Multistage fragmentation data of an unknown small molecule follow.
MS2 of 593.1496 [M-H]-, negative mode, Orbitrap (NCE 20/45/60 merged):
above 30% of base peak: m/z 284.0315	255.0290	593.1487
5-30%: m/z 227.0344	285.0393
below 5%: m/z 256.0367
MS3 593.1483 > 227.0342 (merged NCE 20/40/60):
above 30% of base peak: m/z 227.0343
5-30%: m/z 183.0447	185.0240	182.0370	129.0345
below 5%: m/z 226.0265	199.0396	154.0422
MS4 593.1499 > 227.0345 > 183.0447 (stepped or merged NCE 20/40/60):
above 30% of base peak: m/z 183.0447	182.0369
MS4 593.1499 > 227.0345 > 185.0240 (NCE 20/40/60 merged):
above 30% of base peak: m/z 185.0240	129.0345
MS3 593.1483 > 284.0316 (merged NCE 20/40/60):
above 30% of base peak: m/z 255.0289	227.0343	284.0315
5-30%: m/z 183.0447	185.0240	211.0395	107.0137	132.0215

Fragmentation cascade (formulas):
C27H29O15- -(C12H21O9)-> C15H8O6-
FORMULA	C27H30O15
NP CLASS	Shikimates and Phenylpropanoids / Flavonoids / Flavonols
SMILES	c1(OC2OC(CO)C(O)C(O)C2OC2OC(C)C(O)C(O)C2O)c(-c2ccc(O)cc2)oc2cc(O)cc(O)c2c1=O
NAME	kaempferol 3-neohesperidoside
